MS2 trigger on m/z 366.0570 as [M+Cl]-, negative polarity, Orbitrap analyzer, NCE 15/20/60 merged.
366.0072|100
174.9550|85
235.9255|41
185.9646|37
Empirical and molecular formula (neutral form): C17H17NO4S
Output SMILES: CCC(=O)Nc1cc(C(=O)OCC(=O)c2cccs2)ccc1C
